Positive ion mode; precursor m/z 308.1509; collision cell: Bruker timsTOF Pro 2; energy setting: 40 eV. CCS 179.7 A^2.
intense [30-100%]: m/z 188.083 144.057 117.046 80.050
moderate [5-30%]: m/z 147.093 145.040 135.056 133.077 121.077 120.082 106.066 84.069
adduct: [M+H]+
formula: C17H17N5O
groups: amide; secondary amine; nitrile; pyridine; piperazine
smiles: Cc1nc(C(=O)N2CCNC(c3ccncc3)C2)ccc1C#N
